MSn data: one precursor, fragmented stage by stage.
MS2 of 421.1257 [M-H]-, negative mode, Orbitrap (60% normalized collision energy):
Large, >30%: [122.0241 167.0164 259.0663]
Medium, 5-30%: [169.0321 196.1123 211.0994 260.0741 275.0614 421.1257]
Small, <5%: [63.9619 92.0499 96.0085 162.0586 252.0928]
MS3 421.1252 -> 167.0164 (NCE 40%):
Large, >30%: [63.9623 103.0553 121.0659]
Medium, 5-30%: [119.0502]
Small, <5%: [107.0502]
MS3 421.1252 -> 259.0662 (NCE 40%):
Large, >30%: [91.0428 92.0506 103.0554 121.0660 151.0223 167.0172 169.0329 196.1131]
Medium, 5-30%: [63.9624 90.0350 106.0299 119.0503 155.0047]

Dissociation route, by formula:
C20H25N2O4S2- -(C12H18N2O2S)-> C8H7O2S-
C20H25N2O4S2- -(C6H12NO2S)-> C14H13NO2S-
Write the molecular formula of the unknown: C20H26N2O4S2. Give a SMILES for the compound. Cc1ccc(C)c(S(=O)(=O)Nc2ccc(S(=O)(=O)NC3CCCCC3)cc2)c1.
